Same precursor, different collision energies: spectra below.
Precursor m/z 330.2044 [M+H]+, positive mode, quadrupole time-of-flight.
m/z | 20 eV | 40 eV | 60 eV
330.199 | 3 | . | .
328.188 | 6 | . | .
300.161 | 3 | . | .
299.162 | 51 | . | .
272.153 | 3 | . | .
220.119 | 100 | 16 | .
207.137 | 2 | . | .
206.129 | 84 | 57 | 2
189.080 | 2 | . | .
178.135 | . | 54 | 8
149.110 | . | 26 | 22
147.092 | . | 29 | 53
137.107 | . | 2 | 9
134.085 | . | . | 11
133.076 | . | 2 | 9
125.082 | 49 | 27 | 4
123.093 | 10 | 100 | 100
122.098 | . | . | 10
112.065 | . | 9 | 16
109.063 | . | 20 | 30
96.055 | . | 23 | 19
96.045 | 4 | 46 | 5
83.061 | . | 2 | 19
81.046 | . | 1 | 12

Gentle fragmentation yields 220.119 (C10H14N5O+) as the main ion, while stronger fragmentation makes 123.093 (C7H11N2+) the main ion.
Fragments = 299.162 C15H19N6O+; 220.119 C10H14N5O+; 206.129 C11H16N3O+; 178.135 C10H16N3+; 147.092 C9H11N2+; 134.085 C8H10N2+; 125.082 C5H9N4+; 123.093 C7H11N2+
Formula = C16H23N7O
Name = (4R,5S)-4-{[(4-aminopyrimidin-2-yl)methyl]amino}-1-methyl-5-(1,3,5-trimethyl-1H-pyrazol-4-yl)pyrrolidin-2-one
Smiles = Cc1nn(C)c(C)c1C1C(NCc2nccc(N)n2)CC(=O)N1C
